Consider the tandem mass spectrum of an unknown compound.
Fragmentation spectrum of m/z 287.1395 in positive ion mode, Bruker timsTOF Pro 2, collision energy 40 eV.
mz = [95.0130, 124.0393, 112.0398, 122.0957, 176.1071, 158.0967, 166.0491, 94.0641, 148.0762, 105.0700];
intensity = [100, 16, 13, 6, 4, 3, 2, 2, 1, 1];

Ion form [M+H]+; neutral M computed as 287.1395 - 1.0073 = 286.1322.
Q: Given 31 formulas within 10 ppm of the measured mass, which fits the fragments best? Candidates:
C16H18N2O3 +1.7 ppm, 100%
C13H19FN2O4 -2.3 ppm, 98%
C11H19ClN6O +4.7 ppm, 98%
C10H19N6O2P +5.3 ppm, 100%
C9H15FN8O2 +7.1 ppm, 100%
Coverage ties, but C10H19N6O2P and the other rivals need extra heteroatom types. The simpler C16H18N2O3 is right (+1.7 ppm; RDBE 9).
Assigned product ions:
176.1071 C11H14NO+, loss of C5H5NO2
158.0967 C11H12N+, loss of C5H7NO3
124.0393 C6H6NO2+, loss of C10H13NO
122.0957 C8H12N+, loss of C8H7NO3
112.0398 C5H6NO2+, loss of C11H13NO
95.0130 C5H3O2+, loss of C11H16N2O
Structural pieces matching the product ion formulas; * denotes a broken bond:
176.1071 *CCC(=O)Nc1cccc(CC)c1
124.0393 *CNC(=O)c1ccco1
122.0957 *Nc1cccc(CC)c1
112.0398 *NC(=O)c1ccco1
The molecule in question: N-(3-ethylphenyl)-3-[(furan-2-yl)formamido]propanamide (C16H18N2O3), SMILES CCc1cccc(NC(=O)CCNC(=O)c2ccco2)c1.
